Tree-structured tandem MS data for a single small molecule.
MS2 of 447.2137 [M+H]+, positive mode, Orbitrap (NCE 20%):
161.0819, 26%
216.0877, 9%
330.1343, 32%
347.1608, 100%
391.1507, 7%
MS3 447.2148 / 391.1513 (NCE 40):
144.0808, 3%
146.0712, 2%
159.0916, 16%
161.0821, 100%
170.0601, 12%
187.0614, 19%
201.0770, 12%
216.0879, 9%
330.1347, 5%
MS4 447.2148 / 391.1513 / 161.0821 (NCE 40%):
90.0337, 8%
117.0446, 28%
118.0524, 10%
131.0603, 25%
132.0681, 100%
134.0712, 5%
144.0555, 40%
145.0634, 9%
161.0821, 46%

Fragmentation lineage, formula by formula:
C24H27N6O3+, minus C4H8 gives C20H19N6O3+, minus C12H10N2O3 gives C8H9N4+
formula	C24H26N6O3
smiles	O(C(=O)NC(Cc1c[nH]c2ccccc12)C(=O)NNc1ncnc2ccccc12)C(C)(C)C
